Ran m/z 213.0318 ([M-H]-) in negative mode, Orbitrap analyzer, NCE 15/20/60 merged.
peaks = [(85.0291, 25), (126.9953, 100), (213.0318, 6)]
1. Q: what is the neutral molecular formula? C10H11ClO3
2. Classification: Phenoxyacetic acid derivatives
3. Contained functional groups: carboxylic acid; benzene ring; aryl chloride
4. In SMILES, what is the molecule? CC(C)(Oc1ccc(Cl)cc1)C(=O)O
5. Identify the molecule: clofibric acid
